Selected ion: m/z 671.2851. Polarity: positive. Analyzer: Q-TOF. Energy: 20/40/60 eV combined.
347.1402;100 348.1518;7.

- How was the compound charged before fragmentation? [2M+Na]+
- Give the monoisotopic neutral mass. 324.1485
- Formula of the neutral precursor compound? C16H21FN2O4
